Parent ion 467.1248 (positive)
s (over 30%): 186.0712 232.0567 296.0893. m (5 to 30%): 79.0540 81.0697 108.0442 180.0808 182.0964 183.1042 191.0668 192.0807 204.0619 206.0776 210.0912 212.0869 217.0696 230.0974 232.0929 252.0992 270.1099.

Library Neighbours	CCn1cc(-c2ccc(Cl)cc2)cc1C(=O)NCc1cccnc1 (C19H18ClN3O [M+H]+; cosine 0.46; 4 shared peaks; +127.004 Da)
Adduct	[M+H]+
Candidate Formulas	C22H21F3N2O4S (+0.2 ppm), C13H24ClN10O3PS (-1.0 ppm), C25H23FN2O2S2 (-2.1 ppm), C18H20F5N4O3P (-3.9 ppm); 192 CHNOPSFCl formulas within 5 ppm
Formula	C22H21F3N2O4S
Fragments	296.0893 C15H13F3NO2+; 232.0929 C14H12F2N+; 232.0567 C13H8F2NO+; 230.0974 C14H13FNO+; 204.0619 C12H8F2N+
Groups	amide, sulfone, alcohol, benzene ring, trifluoromethyl
Smiles	Cc1c(C(=O)Nc2ccc(S(C)(=O)=O)cc2)cn(CCO)c1-c1ccccc1C(F)(F)F
Name	Esaxerenone
Instrument	Orbitrap ID-X
Collision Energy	NCE 60
